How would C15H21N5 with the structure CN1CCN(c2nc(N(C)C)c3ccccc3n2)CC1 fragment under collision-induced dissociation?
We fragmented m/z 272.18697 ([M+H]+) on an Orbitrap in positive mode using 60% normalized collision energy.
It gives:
215.12941	999
172.08713	602
143.06053	375
199.09805	284
84.08081	218
145.07613	205
42.03392	170
131.06047	145
170.07156	129
201.11375	102
46.06521	91
